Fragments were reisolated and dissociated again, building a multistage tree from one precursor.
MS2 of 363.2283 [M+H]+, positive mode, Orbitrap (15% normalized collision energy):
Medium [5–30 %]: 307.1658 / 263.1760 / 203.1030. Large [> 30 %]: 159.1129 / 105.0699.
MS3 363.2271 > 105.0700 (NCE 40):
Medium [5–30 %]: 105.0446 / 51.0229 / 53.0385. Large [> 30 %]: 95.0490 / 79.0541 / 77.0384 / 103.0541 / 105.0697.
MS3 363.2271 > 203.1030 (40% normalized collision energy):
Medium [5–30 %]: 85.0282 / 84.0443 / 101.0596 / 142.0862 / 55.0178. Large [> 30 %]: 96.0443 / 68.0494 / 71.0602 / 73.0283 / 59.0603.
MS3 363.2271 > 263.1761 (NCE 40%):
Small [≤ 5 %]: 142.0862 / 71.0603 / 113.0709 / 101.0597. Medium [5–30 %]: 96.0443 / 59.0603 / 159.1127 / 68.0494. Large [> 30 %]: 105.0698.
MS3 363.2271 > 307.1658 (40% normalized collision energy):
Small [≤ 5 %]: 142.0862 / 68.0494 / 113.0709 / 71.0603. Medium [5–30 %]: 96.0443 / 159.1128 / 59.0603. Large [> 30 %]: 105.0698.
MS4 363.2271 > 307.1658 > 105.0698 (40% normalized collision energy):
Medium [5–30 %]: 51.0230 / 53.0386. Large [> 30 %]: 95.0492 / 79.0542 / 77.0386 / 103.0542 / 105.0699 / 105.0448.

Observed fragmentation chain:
C20H31N2O4+ -(C12H22N2O4)-> C8H9+
C20H31N2O4+ -(C12H16)-> C8H15N2O4+
C20H31N2O4+ -(C5H8O2)-> C15H23N2O2+
C20H31N2O4+ -(C4H8)-> C16H23N2O4+ -(C8H14N2O4)-> C8H9+
{"formula": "C20H30N2O4", "smiles": "CCOC(=O)C1CN(C(=O)OC(C)(C)C)CC1NC(C)c1ccccc1"}
